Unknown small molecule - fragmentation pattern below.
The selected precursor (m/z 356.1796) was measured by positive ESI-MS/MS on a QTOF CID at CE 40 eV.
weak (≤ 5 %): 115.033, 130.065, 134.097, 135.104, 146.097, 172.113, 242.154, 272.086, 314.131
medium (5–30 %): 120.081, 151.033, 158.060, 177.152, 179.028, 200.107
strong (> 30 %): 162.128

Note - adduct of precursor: [M+H]+
Based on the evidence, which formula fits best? C20H25N3OS
What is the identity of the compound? 7-({[2,4-bis(propan-2-yl)phenyl]amino}methyl)-3-methyl-5H-[1,3]thiazolo[3,2-a]pyrimidin-5-one
Which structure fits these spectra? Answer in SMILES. Cc1csc2nc(CNc3ccc(C(C)C)cc3C(C)C)cc(=O)n12
